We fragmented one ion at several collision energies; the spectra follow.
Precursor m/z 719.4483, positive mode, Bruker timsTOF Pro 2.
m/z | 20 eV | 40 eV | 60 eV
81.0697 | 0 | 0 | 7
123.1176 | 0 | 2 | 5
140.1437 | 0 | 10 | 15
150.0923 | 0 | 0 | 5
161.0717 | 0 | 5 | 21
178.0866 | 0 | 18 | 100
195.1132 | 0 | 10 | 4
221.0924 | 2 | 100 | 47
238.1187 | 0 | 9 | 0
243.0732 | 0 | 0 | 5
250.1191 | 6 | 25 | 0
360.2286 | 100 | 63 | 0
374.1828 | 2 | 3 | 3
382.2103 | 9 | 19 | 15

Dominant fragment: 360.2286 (C20H30N3O3+) at low energy, 178.0866 (C10H12NO2+) at high energy.
- Fragmented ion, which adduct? [2M+H]+
- Composition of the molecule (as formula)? C20H29N3O3
- Any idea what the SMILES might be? COCC(=O)Nc1cccc(CNC(=O)N2CC3CCCCCCC32)c1
